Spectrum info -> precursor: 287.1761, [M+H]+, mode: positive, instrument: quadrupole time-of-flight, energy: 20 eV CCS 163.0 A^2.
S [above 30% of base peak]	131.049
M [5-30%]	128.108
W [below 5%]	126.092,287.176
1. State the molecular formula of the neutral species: C17H22N2O2
2. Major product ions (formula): 131.049 C9H7O+; 128.108 C7H14NO+
3. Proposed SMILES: c1ccc2oc(CNCC3CN(C4CC4)CCO3)cc2c1
